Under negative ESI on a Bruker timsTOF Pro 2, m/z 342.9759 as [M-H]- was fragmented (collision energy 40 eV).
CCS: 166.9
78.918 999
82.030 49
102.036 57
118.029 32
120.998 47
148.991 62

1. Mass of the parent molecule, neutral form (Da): 343.9830
2. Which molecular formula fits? C12H13BrN2O3S
3. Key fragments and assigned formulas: 102.036 C7H4N-; 82.030 C4H4NO-; 78.918 Br-
4. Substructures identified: sulfonamide; benzene ring; aryl bromide
5. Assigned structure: Cc1conc1CS(=O)(=O)NCc1ccccc1Br
